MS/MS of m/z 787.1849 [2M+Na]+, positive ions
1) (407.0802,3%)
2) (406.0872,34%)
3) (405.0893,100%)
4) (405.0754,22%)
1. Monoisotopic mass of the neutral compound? 382.0987
2. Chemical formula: C20H18N2O4S
3. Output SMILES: c1sc(-c2ccccc2)nc1CC(=O)Nc1ccc(OCC(=O)O)cc1C
4. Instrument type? Bruker timsTOF Pro 2
5. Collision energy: 60 eV
6. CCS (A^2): 272.7
